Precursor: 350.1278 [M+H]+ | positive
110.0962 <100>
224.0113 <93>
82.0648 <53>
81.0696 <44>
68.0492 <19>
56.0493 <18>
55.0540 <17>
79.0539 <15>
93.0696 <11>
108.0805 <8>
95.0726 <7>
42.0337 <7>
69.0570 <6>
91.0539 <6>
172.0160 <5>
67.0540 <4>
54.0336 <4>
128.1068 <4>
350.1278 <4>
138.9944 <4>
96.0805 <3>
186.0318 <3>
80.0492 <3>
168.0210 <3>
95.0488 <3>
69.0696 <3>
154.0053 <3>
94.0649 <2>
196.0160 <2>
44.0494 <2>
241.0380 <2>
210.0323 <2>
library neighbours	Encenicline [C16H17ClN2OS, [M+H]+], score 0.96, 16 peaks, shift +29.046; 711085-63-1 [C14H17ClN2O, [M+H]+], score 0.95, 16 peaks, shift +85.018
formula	C17H20ClN3O3
class	Organoheterocyclic compounds > Benzoxazines > Benzoxazinones
smiles	CN1C(=O)COc2c(C(=O)NC3CN4CCC3CC4)cc(Cl)cc21
name	Azasetron
instrument	Orbitrap ID-X
collision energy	NCE 60
